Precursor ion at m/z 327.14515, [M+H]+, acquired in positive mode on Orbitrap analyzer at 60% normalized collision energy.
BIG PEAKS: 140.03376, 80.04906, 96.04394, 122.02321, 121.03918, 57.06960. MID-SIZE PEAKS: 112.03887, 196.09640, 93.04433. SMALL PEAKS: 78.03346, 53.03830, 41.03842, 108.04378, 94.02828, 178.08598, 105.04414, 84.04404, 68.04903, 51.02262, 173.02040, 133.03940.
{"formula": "C17H18N4O3", "groups": "pyridine", "smiles": "CC(C)Cn1cccc(-c2nc(Cn3ccccc3=O)no2)c1=O"}
